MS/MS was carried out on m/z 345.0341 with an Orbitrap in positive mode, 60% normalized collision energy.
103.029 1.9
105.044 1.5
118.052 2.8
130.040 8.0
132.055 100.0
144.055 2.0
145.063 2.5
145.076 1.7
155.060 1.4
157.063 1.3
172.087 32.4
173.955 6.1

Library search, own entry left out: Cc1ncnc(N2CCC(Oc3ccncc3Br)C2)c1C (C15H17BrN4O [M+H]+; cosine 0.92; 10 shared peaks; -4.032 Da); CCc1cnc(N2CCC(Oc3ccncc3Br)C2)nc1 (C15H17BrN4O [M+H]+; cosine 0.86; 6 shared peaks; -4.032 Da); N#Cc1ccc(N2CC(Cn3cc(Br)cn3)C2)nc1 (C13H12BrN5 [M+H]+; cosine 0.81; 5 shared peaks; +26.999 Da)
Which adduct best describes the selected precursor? [M+H]+
Deduce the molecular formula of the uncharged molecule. C15H13BrN4O
Propose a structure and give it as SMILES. N#Cc1cc(N2CCC(Oc3ccncc3Br)C2)ccn1
